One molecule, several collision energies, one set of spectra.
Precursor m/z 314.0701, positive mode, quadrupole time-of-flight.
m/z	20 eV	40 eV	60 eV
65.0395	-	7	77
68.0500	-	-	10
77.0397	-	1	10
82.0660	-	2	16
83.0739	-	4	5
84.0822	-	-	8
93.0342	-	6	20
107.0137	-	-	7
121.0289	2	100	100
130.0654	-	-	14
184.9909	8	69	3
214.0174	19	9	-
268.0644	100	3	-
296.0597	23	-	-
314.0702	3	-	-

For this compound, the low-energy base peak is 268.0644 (C12H14NO4S+) and the high-energy base peak is 121.0289 (C7H5O2+).
Q: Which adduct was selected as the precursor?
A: [M+H]+
Q: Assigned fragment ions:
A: 296.0597 C13H14NO5S+, 268.0644 C12H14NO4S+, 214.0174 C8H8NO4S+, 184.9909 C7H5O4S+, 121.0289 C7H5O2+, 93.0342 C6H5O+, 82.0660 C5H8N+, 65.0395 C5H5+
Q: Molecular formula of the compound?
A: C13H15NO6S
Q: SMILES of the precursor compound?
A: O=S(=O)(c1cccc2c1OCO2)N1CCCC(C(=O)O)C1
